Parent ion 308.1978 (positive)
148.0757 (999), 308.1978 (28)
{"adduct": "[M+H]+", "formula": "C16H25N3O3", "class": "Benzoic acids and derivatives", "smiles": "CN(C)c1ccc(C(=O)NCCCCCCC(=O)NO)cc1", "instrument": "Orbitrap ID-X", "collision_energy": "NCE 15%"}
